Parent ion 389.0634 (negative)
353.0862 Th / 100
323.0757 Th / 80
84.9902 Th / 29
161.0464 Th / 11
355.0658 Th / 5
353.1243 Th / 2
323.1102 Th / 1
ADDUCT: [M+Cl]-
FORMULA: C15H13F3N4O3
PRECURSOR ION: C15H13ClF3N4O3-
SMILES: c1ccc(OC(F)(F)F)c(C(CO)Nc2ncnc3onc(C)c23)c1
INSTRUMENT: Orbitrap ID-X
COLLISION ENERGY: 20% (normalized)
